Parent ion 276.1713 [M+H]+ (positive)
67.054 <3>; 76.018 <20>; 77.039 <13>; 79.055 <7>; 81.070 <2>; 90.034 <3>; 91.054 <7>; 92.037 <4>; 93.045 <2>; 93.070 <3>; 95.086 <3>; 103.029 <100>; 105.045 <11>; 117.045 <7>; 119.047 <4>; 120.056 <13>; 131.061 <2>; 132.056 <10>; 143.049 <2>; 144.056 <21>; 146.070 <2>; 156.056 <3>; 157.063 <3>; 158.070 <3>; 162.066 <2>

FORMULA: C15H21N3O2
PRECURSOR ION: C15H22N3O2+
FRAGMENTS: 144.056 C8H6N3+; 120.056 C6H6N3+; 103.029 C6H3N2+; 77.039 C6H5+; 76.018 C5H2N+
SMILES: N(c1ccc(C#N)cn1)C(CO)C(O)C1CCCCC1
INSTRUMENT: Bruker timsTOF Pro 2
COLLISION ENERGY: 60 eV
CCS: 171.6
